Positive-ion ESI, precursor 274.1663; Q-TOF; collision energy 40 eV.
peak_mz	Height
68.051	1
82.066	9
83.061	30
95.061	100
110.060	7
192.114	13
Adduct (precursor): [M+H]+. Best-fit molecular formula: C14H19N5O. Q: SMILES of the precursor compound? Cn1cncc1CN1CCC(c2nc(C3CC3)no2)C1. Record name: 3-cyclopropyl-5-{1-[(1-methyl-1H-imidazol-5-yl)methyl]pyrrolidin-3-yl}-1,2,4-oxadiazole.
